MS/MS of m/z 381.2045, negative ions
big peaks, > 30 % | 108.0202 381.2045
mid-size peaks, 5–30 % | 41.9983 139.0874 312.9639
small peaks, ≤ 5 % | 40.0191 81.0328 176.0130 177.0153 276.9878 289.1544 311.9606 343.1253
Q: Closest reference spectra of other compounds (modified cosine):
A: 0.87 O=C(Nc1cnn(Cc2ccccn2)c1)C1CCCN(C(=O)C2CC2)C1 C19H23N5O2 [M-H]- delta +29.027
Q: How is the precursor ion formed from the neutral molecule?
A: [M-H]-
Q: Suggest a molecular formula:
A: C20H26N6O2
Q: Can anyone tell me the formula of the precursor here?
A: C20H25N6O2-
Q: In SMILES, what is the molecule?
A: O=C(Nc1cnn(Cc2ccncc2)c1)C1CCCN(C(=O)N2CCCC2)C1
Q: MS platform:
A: Orbitrap ID-X, MSn scans merged into one pseudo-MS2
Q: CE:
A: NCE 20/40/45/60 merged
